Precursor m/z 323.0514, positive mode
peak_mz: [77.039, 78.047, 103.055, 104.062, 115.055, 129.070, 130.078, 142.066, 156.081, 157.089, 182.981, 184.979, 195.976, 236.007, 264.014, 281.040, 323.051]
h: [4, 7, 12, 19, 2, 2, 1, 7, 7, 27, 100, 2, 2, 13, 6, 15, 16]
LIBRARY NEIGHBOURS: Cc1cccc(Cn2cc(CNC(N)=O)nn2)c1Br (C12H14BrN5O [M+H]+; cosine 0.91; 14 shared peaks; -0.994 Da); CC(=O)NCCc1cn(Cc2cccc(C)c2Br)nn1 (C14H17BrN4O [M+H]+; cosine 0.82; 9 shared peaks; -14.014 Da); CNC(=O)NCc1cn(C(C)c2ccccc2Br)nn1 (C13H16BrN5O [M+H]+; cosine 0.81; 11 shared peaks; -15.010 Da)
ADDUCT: [M+H]+
FORMULA: C13H15BrN4O
DIAGNOSTIC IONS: 77.039 = phenyl
SMILES: CC(=O)NCc1cn(Cc2cccc(C)c2Br)nn1
INSTRUMENT: Bruker timsTOF Pro 2
COLLISION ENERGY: 20/40/60 eV combined
